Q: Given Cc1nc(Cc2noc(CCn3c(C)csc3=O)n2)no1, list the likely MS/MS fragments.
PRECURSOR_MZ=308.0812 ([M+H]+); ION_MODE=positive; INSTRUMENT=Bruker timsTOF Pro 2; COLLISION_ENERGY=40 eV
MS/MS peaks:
mz,int
151.0624,100
193.0727,89
116.0169,88
69.0448,24
123.0668,23
83.0368,22
133.0512,18
97.0510,17
95.0612,15
139.0619,14
82.0287,14
123.0548,13
81.0451,11
106.0402,10
109.0520,9
85.0401,8
Ion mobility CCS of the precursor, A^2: 158.8
